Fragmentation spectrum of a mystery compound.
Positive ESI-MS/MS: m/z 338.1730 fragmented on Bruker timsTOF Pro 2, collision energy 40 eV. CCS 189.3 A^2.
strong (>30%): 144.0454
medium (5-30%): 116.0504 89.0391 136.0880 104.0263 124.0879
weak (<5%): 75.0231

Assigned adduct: [M+H]+. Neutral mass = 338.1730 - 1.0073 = 337.1657 Da.
Candidates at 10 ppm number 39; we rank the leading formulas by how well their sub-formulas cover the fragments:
C19H22F3NO +1.1 ppm, 100%
C17H19N7O +1.8 ppm, 100%
C16H23N3O5 +5.8 ppm, 100%
C21H23NO3 -6.1 ppm, 100%
The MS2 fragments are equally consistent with C17H19N7O and with C16H23N3O5; C17H19N7O is the formula (+1.8 ppm, RDBE 12).
The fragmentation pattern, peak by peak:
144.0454 C9H6NO+, loss of C8H14N6
136.0880 C7H10N3+, loss of C10H10N4O
124.0879 C6H10N3+, loss of C11H10N4O
116.0504 C8H6N+, loss of C9H14N6O
104.0263 C5H2N3+, loss of C12H18N4O
89.0391 C7H5+, loss of C10H15N7O
Likely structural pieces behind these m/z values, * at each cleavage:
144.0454 *CN(C)C(=O)c1ccc(*)cc1
136.0880 *Cc1nnc(C2CC2)n1C
124.0879 *c1nnc(C2CC2)n1C
104.0263 *c1nnc(C2CC2)n1*
With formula C17H19N7O, the structure that explains the spectrum is CN(Cc1nnc(C2CC2)n1C)C(=O)c1ccc(-n2ccnn2)cc1.
